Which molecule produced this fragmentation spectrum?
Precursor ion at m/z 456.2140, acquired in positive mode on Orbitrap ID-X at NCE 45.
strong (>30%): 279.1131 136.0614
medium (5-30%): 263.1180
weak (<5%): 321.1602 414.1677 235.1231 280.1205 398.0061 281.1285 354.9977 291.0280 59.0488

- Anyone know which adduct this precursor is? [M+H]+
- Empirical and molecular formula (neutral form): C25H25N7O2
- Deduced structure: CC(Nc1ncnc(N)c1C#N)c1cc2cccc(-c3ccc(=O)n(C)c3)c2c(=O)n1C(C)C
